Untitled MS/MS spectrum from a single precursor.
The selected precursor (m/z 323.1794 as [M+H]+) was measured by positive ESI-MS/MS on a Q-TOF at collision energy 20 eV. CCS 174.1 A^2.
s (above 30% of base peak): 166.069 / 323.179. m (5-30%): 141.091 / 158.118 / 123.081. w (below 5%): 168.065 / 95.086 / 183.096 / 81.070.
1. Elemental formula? C17H26N2O2S
2. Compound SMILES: Cc1csc(C2(NC(=O)CCC3CCC(C)O3)CCCC2)n1
